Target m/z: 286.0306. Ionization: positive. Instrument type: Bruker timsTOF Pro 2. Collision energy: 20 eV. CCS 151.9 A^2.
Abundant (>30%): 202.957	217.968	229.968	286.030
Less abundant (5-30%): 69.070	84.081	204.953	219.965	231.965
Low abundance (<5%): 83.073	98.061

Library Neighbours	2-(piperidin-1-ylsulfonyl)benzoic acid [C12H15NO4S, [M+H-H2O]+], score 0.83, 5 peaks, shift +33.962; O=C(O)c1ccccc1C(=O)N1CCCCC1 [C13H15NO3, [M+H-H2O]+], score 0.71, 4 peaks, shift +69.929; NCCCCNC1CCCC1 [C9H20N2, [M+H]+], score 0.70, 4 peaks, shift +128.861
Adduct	[M+H-CH3OH]+
Formula	C13H16ClNO4S
Rdbe	6
Smiles	COC(=O)c1ccc(Cl)cc1S(=O)(=O)N1CCCCC1
